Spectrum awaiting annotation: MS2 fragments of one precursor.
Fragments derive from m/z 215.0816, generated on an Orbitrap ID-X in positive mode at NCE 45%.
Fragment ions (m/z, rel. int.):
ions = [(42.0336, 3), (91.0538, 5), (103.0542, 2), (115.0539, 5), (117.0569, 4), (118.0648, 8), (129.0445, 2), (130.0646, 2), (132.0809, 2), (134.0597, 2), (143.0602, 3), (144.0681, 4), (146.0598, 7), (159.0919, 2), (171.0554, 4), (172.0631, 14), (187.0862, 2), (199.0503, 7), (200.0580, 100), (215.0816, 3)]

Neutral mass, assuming [M+H-H2O]+: 215.0816 + 17.0033 = 232.0849 Da.
8 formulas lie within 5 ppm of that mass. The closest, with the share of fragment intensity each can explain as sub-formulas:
C12H12N2O3 +0.4 ppm, 100%
C7H15F3N2OS -3.6 ppm, 62%
C7H13ClN6O +4.1 ppm, 75%
Assigning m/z 144.0681 as C9H8N2+ works for C12H12N2O3; the same peak has no subformula in C7H13ClN6O.
Fragment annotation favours C12H12N2O3, with a +0.4 ppm error and RDBE of 8.
Working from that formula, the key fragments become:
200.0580 C11H8N2O2+, loss of a methyl radical (CH3)
199.0503 C11H7N2O2+, loss of CH4
172.0631 C10H8N2O+, loss of C2H3O
171.0554 C10H7N2O+, loss of C2H4O
144.0681 C9H8N2+, loss of C3H3O2
143.0602 C9H7N2+, loss of C3H4O2
91.0538 C7H7+, loss of C5H4N2O2
Record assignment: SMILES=COc1ccccc1-c1nn(C)cc1C(=O)O; formula=C12H12N2O3
